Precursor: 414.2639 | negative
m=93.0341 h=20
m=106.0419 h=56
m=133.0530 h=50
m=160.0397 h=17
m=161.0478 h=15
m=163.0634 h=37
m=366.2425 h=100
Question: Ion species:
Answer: [M-H]-
Question: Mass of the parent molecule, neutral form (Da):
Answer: 415.2723
Question: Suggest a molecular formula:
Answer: C25H37NO4
Question: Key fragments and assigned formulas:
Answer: 366.2425 C24H32NO2-; 163.0634 C9H9NO2-; 133.0530 C8H7NO-; 106.0419 C7H6O-; 93.0341 C6H5O-
Question: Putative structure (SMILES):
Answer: OCc1cc(C(O)CNCCCCCCOCCCCc2ccccc2)ccc1O
Question: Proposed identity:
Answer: salmeterol
Question: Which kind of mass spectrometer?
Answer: Orbitrap ID-X
Question: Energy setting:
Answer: NCE 60%
